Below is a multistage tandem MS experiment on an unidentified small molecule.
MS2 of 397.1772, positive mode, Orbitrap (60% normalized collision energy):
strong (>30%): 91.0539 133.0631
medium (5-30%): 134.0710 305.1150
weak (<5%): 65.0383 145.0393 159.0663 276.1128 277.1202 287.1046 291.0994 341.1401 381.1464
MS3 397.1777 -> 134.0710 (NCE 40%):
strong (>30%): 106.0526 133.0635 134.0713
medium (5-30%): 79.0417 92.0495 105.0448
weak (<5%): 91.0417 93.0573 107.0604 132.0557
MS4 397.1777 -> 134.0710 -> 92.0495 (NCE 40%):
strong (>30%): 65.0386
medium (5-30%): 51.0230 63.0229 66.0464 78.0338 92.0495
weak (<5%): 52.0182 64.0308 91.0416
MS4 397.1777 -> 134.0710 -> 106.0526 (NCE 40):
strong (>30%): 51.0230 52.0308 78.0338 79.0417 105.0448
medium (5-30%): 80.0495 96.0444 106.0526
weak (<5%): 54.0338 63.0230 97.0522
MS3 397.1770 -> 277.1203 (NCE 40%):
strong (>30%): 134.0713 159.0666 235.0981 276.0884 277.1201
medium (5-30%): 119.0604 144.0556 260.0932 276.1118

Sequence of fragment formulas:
C23H21N6O+ -(C16H13N3O)-> C7H8N3+ -(CH2N2)-> C6H6N+
C23H21N6O+ -(C16H13N3O)-> C7H8N3+ -(CH2N)-> C6H6N2+
C23H21N6O+ -(C8H8O)-> C15H13N6+
ADDUCT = [M+H]+
FORMULA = C23H20N6O
SMILES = COc1cccc2c(NCc3ccccc3)nc(-n3c(N)nc4ccccc43)nc12
